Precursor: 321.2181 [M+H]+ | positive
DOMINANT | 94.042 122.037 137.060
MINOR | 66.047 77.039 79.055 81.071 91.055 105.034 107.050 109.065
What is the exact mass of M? 320.2100
Assigned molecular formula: C18H28N2O3
Molecular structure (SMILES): COc1cc(CNC(=O)CC(C)(C)N)ccc1OC1CCCC1
MS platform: Bruker timsTOF Pro 2
Which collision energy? 60 eV
Collision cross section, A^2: 194.6
